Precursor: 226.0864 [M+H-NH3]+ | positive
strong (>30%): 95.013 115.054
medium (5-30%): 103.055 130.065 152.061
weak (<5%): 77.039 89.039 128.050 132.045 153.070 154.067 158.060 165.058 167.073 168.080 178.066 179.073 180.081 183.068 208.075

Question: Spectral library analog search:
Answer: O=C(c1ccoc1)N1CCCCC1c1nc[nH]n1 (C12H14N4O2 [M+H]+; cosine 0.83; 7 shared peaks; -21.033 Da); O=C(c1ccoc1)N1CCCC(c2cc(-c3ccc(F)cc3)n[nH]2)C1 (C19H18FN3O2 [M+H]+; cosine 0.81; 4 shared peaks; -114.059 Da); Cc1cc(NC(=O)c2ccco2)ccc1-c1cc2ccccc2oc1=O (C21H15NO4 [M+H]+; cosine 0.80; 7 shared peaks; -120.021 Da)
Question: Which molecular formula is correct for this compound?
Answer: C14H14N2O2
Question: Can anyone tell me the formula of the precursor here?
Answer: C14H12NO2+
Question: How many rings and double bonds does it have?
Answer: 9
Question: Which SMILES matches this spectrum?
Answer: NC1CCN(C(=O)c2ccco2)c2ccccc21
Question: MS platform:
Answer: Bruker timsTOF Pro 2
Question: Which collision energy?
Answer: 40 eV
Question: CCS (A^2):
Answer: 144.8
